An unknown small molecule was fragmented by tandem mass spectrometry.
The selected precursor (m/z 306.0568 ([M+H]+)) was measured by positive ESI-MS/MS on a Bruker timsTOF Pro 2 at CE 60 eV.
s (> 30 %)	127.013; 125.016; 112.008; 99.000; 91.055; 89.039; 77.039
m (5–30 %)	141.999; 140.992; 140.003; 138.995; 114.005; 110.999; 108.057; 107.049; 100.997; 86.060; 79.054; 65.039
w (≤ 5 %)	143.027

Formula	C12H16ClNO4S
Smiles	COc1cc(C)c(Cl)cc1S(=O)(=O)N1CCOCC1
